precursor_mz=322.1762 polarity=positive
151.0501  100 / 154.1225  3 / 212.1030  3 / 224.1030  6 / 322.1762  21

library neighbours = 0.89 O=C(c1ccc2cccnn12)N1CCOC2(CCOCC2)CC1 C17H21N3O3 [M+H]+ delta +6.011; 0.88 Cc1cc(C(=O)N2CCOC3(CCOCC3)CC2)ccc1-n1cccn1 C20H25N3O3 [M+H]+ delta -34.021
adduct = [M+H]+
candidate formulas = C16H23N3O4 (+0.2 ppm), C13H24FN3O5 (-3.3 ppm), C11H23F4N3O3 (+4.3 ppm), C19H22F3N (-4.7 ppm); 13 CHNOPSFCl formulas within 5 ppm
formula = C16H23N3O4
precursor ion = C16H24N3O4+
fragments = 224.1030 C10H14N3O3+; 151.0501 C7H7N2O2+
groups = amide, pyrazole
smiles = O=C(c1cnn2c1OCCC2)N1CCOC2(CCOCC2)CC1
instrument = Orbitrap ID-X
collision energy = 20% (normalized)
